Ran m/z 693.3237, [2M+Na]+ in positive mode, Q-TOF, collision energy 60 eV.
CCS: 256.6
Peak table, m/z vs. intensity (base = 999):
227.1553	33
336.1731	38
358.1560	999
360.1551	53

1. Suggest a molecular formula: C17H25N3O2S
2. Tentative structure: CCNS(=O)(=O)c1ccc2c(c1)N(CC(C)(C)CCC#N)CC2
3. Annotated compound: 1-(4-cyano-2,2-dimethylbutyl)-N-ethyl-2,3-dihydro-1H-indole-6-sulfonamide
